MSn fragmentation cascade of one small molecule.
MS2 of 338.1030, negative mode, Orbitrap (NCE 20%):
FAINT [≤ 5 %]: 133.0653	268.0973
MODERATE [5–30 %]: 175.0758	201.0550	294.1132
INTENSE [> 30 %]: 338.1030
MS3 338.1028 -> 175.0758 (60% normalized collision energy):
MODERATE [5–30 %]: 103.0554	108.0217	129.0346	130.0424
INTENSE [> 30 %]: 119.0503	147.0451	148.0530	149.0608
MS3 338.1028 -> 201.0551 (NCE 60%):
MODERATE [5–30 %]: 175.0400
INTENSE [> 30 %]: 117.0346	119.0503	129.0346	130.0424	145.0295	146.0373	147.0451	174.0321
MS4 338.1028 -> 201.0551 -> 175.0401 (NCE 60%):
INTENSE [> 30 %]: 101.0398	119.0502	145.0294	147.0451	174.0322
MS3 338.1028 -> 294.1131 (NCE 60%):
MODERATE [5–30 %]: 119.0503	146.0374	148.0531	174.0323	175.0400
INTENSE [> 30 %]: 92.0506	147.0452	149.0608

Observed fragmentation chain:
C19H16NO5- -(C8H5NO3)-> C11H11O2-
C19H16NO5- -(C7H7NO2)-> C12H9O3- -(C2H2)-> C10H7O3-
C19H16NO5- -(CO2)-> C18H16NO3-
Which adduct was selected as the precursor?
[M-H]-
Assigned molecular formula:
C19H17NO5
What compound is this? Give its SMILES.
O=C(O)c1ccc(NC(=O)C2CC2c2ccc3c(c2)OCCO3)cc1
